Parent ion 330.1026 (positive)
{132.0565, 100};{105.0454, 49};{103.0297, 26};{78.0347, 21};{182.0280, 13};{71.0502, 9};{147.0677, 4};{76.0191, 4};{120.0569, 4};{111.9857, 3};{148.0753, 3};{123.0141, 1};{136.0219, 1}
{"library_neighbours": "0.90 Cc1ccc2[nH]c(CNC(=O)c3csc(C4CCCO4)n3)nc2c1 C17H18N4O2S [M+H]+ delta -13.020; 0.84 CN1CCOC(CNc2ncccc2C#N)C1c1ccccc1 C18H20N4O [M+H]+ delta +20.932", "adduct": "[M+H]+", "neutral_mass": "329.0946", "candidate_formulas": "C13H9F2N9 (+1.3 ppm), C15H15N5O2S (+2.1 ppm), C8H17F5N3O3P (+7.8 ppm), C19H17ClFNO (-9.0 ppm); 64 CHNOPSFCl formulas within 10 ppm", "formula": "C15H15N5O2S", "name": "N-({3H-imidazo[4,5-b]pyridin-2-yl}methyl)-2-(oxolan-2-yl)-1,3-thiazole-4-carboxamide", "smiles": "O=C(NCc1nc2ncccc2[nH]1)c1csc(C2CCCO2)n1", "instrument": "Bruker timsTOF Pro 2", "collision_energy": "60 eV", "ccs": "184.0"}
